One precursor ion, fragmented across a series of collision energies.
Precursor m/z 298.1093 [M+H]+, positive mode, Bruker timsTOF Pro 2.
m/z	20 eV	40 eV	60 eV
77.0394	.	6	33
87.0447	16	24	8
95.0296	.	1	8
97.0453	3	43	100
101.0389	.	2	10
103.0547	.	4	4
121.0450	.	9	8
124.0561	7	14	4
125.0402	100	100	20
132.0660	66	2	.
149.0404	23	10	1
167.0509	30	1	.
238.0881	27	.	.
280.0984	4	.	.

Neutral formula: C14H16FNO5
Identify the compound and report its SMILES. O=C(O)CC(NC(=O)C1COCCO1)c1ccc(F)cc1
